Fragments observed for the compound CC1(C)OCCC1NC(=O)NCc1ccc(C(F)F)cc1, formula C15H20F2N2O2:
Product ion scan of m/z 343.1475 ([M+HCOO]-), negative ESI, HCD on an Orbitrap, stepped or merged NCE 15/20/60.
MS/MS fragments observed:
44.9978	999
136.0567	44	C8H7FN-
297.1417	68	C15H19F2N2O2-
343.1470	72
